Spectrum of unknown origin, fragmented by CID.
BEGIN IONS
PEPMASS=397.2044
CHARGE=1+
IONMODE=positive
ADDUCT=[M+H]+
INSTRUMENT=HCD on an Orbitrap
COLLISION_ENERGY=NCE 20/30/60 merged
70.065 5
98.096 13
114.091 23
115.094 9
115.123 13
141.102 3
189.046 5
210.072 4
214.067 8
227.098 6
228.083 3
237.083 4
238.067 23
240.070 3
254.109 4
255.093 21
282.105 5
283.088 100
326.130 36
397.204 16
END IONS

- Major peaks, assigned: 326.130 C18H17FN3O2+; 283.088 C16H12FN2O2+; 238.067 C15H9FNO+
- Which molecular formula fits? C22H25FN4O2
- Please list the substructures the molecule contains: amide, lactam, tertiary amine, benzene ring, pyrrolidine, aryl fluoride
- Please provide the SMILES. Cc1[nH]c(C=C2C(=O)Nc3ccc(F)cc32)c(C)c1C(=O)NCCN1CCCC1
- Which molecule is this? Toceranib
